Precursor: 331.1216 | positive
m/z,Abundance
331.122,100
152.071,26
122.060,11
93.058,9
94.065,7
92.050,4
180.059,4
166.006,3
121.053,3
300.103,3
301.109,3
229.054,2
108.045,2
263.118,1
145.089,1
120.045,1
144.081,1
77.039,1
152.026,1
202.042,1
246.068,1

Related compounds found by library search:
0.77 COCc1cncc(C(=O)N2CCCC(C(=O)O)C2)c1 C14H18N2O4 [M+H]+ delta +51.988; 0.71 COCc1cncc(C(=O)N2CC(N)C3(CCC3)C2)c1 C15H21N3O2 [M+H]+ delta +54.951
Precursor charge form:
[M+H]+
Which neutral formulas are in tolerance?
C11H18F4N4OS (+1.8 ppm), C9H21ClFN6O2P (+2.1 ppm), C18H19ClN2O2 (+2.5 ppm), C8H23ClN8S2 (-9.8 ppm); 69 CHNOPSFCl formulas within 10 ppm
Deduce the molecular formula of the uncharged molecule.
C18H19ClN2O2
Any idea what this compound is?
7-chloro-1-[5-(methoxymethyl)pyridine-3-carbonyl]-2,3,4,5-tetrahydro-1H-1-benzazepine
Canonical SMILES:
COCc1cncc(C(=O)N2CCCCc3cc(Cl)ccc32)c1
Instrument:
Bruker timsTOF Pro 2
CE:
20/40/60 eV combined
